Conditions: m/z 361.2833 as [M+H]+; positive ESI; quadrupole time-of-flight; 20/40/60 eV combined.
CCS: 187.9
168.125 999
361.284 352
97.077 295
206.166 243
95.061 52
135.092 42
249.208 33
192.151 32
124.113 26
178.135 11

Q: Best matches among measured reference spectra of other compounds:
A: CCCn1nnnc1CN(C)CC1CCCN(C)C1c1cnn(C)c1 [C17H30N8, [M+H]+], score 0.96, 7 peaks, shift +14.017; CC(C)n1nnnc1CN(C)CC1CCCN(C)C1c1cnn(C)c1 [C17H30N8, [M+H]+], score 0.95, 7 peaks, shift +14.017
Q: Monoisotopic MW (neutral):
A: 360.2750
Q: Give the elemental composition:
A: C18H32N8
Q: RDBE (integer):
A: 7
Q: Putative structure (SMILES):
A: CCCn1nnnc1CN(C)CC1CCCN(CC)C1c1cnn(C)c1
